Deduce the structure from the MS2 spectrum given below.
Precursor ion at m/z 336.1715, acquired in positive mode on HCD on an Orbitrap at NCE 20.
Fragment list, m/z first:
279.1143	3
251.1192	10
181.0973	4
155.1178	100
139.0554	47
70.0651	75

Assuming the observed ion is [M+H]+, M is 336.1715 - 1.0073 = 335.1642 Da.
Accurate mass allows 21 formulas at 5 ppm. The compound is C17H22FN3O3 (-0.9 ppm, 8 rings plus double bonds).
Assign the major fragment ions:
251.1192 C13H16FN2O2+, loss of C4H7NO
181.0973 C9H13N2O2+, loss of C8H10FNO
155.1178 C8H15N2O+, loss of C9H8FNO2
139.0554 C8H8FO+, loss of C9H15N3O2
70.0651 C4H8N+, loss of C13H15FN2O3; pyrrolinium (proline/pyrrolidine immonium)
Taken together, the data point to COc1ccc(CNC(=O)N2CCCC2C(=O)NC2CC2)cc1F (C17H22FN3O3).
